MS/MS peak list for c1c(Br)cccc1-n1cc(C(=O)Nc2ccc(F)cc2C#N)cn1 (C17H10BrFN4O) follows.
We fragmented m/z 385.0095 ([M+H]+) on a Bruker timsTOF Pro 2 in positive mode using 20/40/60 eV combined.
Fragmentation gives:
**tall, 30-100%** 248.966 [C10H6BrN2O+], 385.010 [C17H11BrFN4O+]
**medium, 5-30%** 115.042, 142.053 [C9H6N2+], 144.069 [C9H8N2+], 154.950 [C6H4Br+], 170.048 [C10H6N2O+], 181.960, 187.030 [C10H4FN2O+], 193.960, 221.955, 222.987
**short, 0-5%** 108.025 [C6H3FN+], 117.057, 135.036 [C7H4FN2+]
Collision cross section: 191.2
